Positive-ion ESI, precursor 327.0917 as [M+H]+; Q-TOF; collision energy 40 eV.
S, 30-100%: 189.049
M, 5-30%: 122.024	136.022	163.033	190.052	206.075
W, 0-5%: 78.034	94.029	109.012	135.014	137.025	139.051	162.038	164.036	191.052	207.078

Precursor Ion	C16H15N4O2S+
Formula	C16H14N4O2S
Smiles	CC(NC(=O)c1ccncc1O)c1nc(-c2cccnc2)cs1
